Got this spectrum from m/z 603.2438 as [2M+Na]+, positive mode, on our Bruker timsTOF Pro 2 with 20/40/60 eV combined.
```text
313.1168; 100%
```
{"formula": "C15H18N2O4"}
